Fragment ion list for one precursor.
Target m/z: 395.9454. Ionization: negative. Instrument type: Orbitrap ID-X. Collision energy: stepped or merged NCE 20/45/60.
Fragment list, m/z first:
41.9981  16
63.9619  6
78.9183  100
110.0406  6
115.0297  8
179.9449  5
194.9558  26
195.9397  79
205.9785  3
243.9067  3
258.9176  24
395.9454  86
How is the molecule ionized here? [M-H]-
Monoisotopic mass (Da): 396.9532
What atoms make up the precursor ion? C14H8BrFN3O3S-
Determine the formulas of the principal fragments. 258.9176 C7H4BrN2O2S-; 78.9183 Br-; 41.9981 CNO-
Assignment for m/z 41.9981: CNO-
What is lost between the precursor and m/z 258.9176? C7H4FNO
Structurally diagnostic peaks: 78.9183 = bromide; 41.9981 = cyanate
Identify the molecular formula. C14H9BrFN3O3S
DBE: 11
Anyone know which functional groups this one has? amide, nitrile, sulfonamide, benzene ring, pyridine, aryl fluoride, aryl bromide
Give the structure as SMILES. N#Cc1cc(Br)cc(S(=O)(=O)NC(=O)Cc2ccc(F)cn2)c1
